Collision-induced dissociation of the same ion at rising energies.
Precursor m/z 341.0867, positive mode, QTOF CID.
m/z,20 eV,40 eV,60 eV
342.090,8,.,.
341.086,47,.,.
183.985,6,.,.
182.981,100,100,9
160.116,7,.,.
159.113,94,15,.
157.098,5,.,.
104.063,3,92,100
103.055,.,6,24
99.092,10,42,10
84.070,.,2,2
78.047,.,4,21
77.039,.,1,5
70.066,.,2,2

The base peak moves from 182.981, C8H8Br+, at the lowest energy to 104.063, C8H8+, at the highest.
ADDUCT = [M+H]+
FRAGMENTS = 182.981 C8H8Br+, 159.113 C7H15N2O2+, 104.063 C8H8+, 103.055 C8H7+, 99.092 C5H11N2+, 78.047 C6H6+
FORMULA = C15H21BrN2O2
SMILES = CC(c1ccc(Br)cc1)N1CCN(CCC(=O)O)CC1
